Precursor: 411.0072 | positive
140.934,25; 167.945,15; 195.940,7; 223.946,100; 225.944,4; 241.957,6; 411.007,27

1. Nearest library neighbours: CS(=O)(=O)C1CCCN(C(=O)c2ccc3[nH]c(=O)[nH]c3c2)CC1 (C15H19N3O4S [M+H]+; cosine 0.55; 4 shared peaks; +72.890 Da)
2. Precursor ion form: [M+H]+
3. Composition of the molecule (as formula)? C16H10BrF3N4O
4. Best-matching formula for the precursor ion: C16H11BrF3N4O+
5. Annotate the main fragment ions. 223.946 C7H3BrN3O+
6. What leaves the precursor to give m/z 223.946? C9H8F3N
7. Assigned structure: O=C(c1cc(Br)cc2nn[nH]c12)N1CCc2c1cccc2C(F)(F)F
8. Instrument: Bruker timsTOF Pro 2
9. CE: 20/40/60 eV combined
10. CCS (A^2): 181.6
